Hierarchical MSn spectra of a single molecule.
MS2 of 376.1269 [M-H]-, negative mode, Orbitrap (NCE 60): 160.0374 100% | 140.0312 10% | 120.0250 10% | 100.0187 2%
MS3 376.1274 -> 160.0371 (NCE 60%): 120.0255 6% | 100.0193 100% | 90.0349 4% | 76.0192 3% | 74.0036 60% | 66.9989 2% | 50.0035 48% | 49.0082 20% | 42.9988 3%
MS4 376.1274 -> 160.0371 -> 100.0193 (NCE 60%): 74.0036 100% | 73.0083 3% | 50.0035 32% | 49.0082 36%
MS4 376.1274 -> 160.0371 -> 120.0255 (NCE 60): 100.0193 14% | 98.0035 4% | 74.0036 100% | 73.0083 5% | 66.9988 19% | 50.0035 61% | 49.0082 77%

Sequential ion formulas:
C19H17F3N3O2- -(C12H12N2O2)-> C7H5F3N- -(F3H3)-> C7H2N-
C19H17F3N3O2- -(C12H12N2O2)-> C7H5F3N- -(F2H2)-> C7H3FN-
1. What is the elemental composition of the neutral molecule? C19H18F3N3O2
2. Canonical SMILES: O=C(NCC1CC(=O)N(c2ccccc2)C1)Nc1ccccc1C(F)(F)F
